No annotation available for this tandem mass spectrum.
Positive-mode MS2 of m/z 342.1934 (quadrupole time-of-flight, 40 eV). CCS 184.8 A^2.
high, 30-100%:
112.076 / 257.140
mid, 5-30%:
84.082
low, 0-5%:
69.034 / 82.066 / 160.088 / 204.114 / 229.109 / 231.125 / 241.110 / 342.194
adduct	[M+H]+
formula	C18H23N5O2
smiles	Cc1nc(-c2ccc(N(C)CCN3CCCC3=O)nc2)[nH]c(=O)c1C
